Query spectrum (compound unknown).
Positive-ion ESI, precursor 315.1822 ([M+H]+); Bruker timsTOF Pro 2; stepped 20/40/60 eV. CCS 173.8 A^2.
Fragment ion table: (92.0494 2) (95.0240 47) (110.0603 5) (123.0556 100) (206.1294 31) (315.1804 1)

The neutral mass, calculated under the [M+H]+ assumption, is 315.1822 - 1.0073 = 314.1749 Da.
formula_candidates=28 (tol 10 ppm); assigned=C17H22N4O2; error=+2.1 ppm; rdbe=9
So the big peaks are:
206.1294 C11H16N3O+, loss of C6H7NO
123.0556 C6H7N2O+, loss of C11H16N2O
110.0603 C6H8NO+, loss of C11H15N3O
95.0240 C4H3N2O+, loss of C13H20N2O
It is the C17H22N4O2 compound drawn as CCn1cc(C(=O)N2CCC(Oc3cccc(C)n3)CC2)cn1.
